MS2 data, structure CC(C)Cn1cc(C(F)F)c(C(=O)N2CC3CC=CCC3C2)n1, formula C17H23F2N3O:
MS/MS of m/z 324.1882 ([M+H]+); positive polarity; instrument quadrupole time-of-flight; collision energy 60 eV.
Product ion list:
[77.039 10]
[79.054 6]
[91.054 10]
[99.035 6]
[106.040 5]
[107.024 8]
[109.040 6]
[127.031 100]
[147.055 2]
[174.066 3]
[183.093 3]
